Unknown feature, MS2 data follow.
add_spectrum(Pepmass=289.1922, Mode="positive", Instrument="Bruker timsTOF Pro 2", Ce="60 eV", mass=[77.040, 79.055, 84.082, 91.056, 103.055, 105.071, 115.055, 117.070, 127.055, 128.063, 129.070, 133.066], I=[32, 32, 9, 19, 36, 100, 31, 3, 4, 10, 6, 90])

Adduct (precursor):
[M+H]+
What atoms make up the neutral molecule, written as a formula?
C17H24N2O2
Predicted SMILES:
CNCC1CCCN1C(=O)CC1OCCc2ccccc21
